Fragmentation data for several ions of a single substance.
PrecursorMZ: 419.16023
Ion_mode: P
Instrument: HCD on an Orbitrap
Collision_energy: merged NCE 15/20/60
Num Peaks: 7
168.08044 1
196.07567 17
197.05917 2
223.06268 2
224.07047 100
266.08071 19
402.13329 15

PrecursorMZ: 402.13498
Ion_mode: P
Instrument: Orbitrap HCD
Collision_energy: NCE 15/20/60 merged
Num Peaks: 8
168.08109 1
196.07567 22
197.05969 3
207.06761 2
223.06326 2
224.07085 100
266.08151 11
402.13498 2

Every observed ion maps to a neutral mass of 401.1264 from 419.16023 as [M+NH4]+; 401.1277 from 402.13498 as [M+H]+.
{"formula": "C24H19NO5", "fragments": "from the [M+NH4]+ precursor, 402.13329 C24H20NO5+; 266.08071 C16H12NO3+; 224.07047 C14H10NO2+; 196.07567 C13H10NO+", "class": "Benzenoids / Phenol esters", "smiles": "CC(=O)Oc1ccc(C2(c3ccc(OC(C)=O)cc3)C(=O)Nc3ccccc32)cc1", "name": "Oxyphenisatin acetate"}
